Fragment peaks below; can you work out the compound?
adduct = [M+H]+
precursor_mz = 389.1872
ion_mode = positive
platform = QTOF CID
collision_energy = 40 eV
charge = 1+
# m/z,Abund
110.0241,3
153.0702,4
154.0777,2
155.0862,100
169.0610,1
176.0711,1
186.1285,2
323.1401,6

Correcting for [M+H]+, the parent compound comes out at 389.1872 - 1.0073 = 388.1799 Da.
Candidates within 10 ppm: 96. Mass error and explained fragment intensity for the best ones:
C17H24N8OS +1.4 ppm, 100%
C14H25FN8O2S -1.5 ppm, 97%
C15H29N6O2PS -2.9 ppm, 97%
C24H24N2O3 +3.2 ppm, 100%
Result: C24H24N2O3 (+3.2 ppm, RDBE 14). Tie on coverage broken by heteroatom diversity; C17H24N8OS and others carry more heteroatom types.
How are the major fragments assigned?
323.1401 C19H19N2O3+, loss of C5H6
155.0862 C12H11+, loss of C12H14N2O3
153.0702 C12H9+, loss of C12H16N2O3
110.0241 C5H4NO2+, loss of C19H21NO
Annotation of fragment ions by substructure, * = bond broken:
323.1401 *C1C(=O)N(CC(=O)N(C)CCc2cccc3ccccc23)C(=O)C1*
155.0862 *CCc1cccc2ccccc12
153.0702 *CCc1cccc2ccccc12
Structure: c12ccccc1c(CCN(C)C(=O)CN1C(=O)C3C4C=CC(C4)C3C1=O)ccc2 (C24H24N2O3).
